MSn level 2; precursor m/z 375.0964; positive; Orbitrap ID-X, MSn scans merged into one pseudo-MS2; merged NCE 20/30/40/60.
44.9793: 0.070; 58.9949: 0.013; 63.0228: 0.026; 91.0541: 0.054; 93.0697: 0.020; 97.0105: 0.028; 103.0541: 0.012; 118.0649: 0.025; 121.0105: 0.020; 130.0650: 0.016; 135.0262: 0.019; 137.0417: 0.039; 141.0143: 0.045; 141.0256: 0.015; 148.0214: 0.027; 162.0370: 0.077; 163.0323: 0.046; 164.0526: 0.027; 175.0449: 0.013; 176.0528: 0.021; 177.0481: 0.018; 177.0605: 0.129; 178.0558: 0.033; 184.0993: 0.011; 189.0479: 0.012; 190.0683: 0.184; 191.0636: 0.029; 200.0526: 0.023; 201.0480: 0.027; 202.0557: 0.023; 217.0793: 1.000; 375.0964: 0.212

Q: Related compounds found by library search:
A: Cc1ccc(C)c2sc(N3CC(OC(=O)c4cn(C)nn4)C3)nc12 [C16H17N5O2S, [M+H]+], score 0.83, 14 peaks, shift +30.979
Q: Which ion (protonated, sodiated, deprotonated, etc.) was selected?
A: [M+H]+
Q: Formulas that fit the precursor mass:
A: C19H16F2N2O2S (-2.5 ppm), C13H21ClF6OS (-3.9 ppm), C13H15FN4O8 (+4.6 ppm); 78 CHNOPSFCl formulas within 5 ppm
Q: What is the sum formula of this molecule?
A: C19H16F2N2O2S
Q: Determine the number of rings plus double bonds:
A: 12
Q: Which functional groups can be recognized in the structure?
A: ester; benzene ring; thiazole; aryl fluoride
Q: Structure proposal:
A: C1C(OC(=O)c2c(F)cccc2F)CN1c1nc2c(C)ccc(C)c2s1
